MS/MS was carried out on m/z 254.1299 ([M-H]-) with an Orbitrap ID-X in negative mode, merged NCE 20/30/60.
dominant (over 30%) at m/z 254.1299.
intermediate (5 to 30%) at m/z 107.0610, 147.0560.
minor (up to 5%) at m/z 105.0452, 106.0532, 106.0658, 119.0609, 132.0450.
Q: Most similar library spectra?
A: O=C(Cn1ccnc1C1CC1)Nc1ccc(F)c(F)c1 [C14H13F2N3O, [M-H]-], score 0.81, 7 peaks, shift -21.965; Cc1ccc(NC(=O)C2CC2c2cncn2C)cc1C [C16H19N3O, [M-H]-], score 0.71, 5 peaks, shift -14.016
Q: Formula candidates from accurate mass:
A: C15H17N3O (+0.1 ppm), C7H19ClFN7 (-1.1 ppm), C7H21N5O3S (+2.6 ppm), C12H18FN3O2 (-4.4 ppm)
Q: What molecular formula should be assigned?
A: C15H17N3O
Q: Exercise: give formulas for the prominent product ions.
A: 147.0560 C8H7N2O-, 132.0450 C8H6NO-, 107.0610 C6H7N2-, 106.0658 C7H8N-
Q: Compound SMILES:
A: Cc1ccccc1NC(=O)Cn1ccnc1C1CC1
